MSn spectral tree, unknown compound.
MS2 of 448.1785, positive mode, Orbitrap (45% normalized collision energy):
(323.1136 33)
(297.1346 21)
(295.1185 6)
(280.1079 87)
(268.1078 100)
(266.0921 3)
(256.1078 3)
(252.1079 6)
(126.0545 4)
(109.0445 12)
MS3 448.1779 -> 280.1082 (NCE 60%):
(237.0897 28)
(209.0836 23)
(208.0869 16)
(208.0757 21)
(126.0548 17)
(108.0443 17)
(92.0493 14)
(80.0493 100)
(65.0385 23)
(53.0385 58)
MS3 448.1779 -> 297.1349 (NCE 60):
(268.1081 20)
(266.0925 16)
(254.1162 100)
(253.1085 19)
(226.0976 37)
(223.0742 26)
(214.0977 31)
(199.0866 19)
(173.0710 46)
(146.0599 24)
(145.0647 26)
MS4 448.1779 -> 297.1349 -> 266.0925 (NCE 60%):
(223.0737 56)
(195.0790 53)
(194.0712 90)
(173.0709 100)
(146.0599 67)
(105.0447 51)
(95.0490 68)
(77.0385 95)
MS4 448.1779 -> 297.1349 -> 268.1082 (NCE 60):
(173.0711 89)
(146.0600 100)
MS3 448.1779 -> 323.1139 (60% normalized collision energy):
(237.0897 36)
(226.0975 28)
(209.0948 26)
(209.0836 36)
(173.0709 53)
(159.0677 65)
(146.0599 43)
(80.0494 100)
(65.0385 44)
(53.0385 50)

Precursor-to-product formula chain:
C24H23FN5O3+ -(C8H9FN2O)-> C16H14N3O2+
C24H23FN5O3+ -(C8H6FNO)-> C16H17N4O2+ -(CH5N)-> C15H12N3O2+
C24H23FN5O3+ -(C8H6FNO)-> C16H17N4O2+ -(CH3N)-> C15H14N3O2+
C24H23FN5O3+ -(C7H8FN)-> C17H15N4O3+
Adduct	[M+H]+
Formula	C24H22FN5O3
Smiles	COc1ccc(-c2cc3nc4c(c(=O)n3[nH]2)CN(C(=O)NCc2cccc(F)c2)CC4)cc1
